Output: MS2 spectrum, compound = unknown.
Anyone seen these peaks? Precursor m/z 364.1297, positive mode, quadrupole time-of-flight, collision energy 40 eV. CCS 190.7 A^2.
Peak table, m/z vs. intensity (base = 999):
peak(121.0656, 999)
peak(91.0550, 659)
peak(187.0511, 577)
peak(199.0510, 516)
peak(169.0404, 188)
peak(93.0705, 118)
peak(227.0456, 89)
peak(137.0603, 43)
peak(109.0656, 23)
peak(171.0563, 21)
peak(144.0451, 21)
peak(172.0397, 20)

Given [M+H]+, one obtains M = 364.1297 - 1.0073 = 363.1224 Da.
Of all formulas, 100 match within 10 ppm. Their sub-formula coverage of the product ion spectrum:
C13H17N9O2S -0.5 ppm, 100%
C20H17N3O4 +1.4 ppm, 100%
C17H18FN3O5 -1.7 ppm, 100%
Rather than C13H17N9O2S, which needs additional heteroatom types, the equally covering C20H17N3O4 is selected (+1.4 ppm, RDBE 14).
Interpretation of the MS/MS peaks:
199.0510 C11H7N2O2+, loss of C9H11NO2
187.0511 C10H7N2O2+, loss of C10H11NO2
169.0404 C10H5N2O+, loss of C10H13NO3
121.0656 C8H9O+, loss of C12H9N3O3
91.0550 C7H7+, loss of C13H11N3O4; benzyl/tropylium
Portions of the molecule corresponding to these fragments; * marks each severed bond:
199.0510 *Cn1cnc2c(oc3ccccc32)c1=O
187.0511 *n1cnc2c(oc3ccccc32)c1=O
121.0656 *Cc1ccccc1OC
91.0550 *Cc1ccccc1*
Compound: COc1ccccc1CNC(=O)Cn1cnc2c(oc3ccccc32)c1=O; Formula: C20H17N3O4
